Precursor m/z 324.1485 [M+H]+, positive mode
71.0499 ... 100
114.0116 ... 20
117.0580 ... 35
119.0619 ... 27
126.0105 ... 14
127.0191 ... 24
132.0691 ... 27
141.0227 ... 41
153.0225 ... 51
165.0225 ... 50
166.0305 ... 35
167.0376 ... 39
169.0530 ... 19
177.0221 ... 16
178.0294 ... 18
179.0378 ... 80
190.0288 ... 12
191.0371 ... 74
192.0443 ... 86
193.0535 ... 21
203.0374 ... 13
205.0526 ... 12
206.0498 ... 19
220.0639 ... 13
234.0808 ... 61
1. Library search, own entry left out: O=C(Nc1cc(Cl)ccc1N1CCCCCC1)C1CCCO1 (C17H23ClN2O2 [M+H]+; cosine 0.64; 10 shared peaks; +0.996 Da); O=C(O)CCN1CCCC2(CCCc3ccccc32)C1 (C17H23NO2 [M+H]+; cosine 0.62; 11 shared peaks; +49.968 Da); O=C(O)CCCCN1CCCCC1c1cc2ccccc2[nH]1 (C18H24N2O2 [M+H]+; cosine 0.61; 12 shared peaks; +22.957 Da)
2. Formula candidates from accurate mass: C11H19F2N5O4 (+2.2 ppm), C16H22ClN3O2 (+3.6 ppm), C19H18FN3O (-6.7 ppm), C21H22ClN (-8.8 ppm), C10H21N5O7 (-8.9 ppm); 35 CHNOPSFCl formulas within 10 ppm
3. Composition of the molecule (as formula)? C16H22ClN3O2
4. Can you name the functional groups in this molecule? amide; tertiary amine; aniline nitrogen; benzene ring; piperazine; aryl chloride
5. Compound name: (2S)-N-[5-chloro-2-(4-methylpiperazin-1-yl)phenyl]oxolane-2-carboxamide
6. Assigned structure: CN1CCN(c2ccc(Cl)cc2NC(=O)C2CCCO2)CC1
7. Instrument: Bruker timsTOF Pro 2
8. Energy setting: 60 eV
